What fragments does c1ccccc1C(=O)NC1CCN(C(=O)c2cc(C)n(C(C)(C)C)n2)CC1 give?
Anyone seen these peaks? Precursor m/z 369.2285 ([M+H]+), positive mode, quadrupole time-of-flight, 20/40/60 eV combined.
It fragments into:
MEDIUM [5-30%] | 77.0389; 84.0812; 205.1338; 192.1153; 138.0670; 191.1295
TALL [above 30% of base peak] | 313.1667; 109.0404; 105.0342; 369.2293
Collision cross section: 197.5
